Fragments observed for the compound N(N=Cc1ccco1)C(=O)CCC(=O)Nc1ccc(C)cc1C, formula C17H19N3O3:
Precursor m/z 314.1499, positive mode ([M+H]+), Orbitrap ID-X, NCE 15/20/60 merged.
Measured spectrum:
> 30 %: 94.0282 [C5H4NO+]; 193.0606 [C9H9N2O3+]; 204.1017 [C12H14NO2+]. 5–30 %: 55.0175 [C3H3O+]; 100.0388 [C4H6NO2+]; 105.0694 [C8H9+]; 120.0802 [C8H10N+]; 148.0751 [C9H10NO+].
